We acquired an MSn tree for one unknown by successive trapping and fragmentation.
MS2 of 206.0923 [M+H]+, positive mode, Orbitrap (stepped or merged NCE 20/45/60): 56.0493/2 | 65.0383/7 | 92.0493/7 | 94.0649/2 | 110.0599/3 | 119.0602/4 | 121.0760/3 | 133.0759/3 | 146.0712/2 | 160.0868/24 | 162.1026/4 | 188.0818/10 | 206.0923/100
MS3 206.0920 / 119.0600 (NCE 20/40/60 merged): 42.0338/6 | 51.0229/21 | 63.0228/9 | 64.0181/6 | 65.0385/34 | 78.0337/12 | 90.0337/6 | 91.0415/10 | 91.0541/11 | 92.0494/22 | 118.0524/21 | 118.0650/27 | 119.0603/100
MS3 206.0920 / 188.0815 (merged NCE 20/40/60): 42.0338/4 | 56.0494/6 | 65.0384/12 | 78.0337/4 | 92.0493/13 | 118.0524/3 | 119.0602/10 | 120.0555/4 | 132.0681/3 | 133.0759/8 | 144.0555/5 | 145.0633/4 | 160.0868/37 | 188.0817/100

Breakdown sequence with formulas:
C10H12N3O2+, minus H2O gives C10H10N3O+
Neutral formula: C10H11N3O2. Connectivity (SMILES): Cc1nc2c(cc1C(=O)O)c(C)nn2C. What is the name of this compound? 1,3,6-trimethyl-1H-pyrazolo[3,4-b]pyridine-5-carboxylic acid.
